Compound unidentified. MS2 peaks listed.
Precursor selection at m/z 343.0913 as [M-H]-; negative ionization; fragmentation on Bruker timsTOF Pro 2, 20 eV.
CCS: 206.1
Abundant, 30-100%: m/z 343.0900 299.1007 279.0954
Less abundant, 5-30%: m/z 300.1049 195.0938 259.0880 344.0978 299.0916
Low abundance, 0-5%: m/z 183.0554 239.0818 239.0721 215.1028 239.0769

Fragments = 299.1007 C14H14F3N2O2-; 279.0954 C14H13F2N2O2-; 259.0880 C14H12FN2O2-; 239.0818 C14H11N2O2-
Formula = C15H15F3N2O4
Smiles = O=C(O)c1ccc(C(=O)NC2CCCN(CC(F)(F)F)C2=O)cc1
Name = 4-{[2-oxo-1-(2,2,2-trifluoroethyl)piperidin-3-yl]carbamoyl}benzoic acid
